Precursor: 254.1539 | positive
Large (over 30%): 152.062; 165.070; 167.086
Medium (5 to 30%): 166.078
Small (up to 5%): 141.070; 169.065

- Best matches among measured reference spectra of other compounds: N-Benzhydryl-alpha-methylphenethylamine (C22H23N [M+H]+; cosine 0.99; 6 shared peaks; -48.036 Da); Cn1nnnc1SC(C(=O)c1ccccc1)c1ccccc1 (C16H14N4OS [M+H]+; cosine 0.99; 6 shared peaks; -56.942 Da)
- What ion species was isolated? [M+H]+
- Determine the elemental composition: C17H19NO
- Which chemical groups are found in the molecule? alcohol, tertiary amine, benzene ring
- Compound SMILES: c1ccc(C(c2ccccc2)N2CC(O)C2C)cc1
- What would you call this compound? (2s,3r)-1-(diphenylmethyl)-2-methylazetidin-3-ol
- MS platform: Orbitrap ID-X
- Collision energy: NCE 60
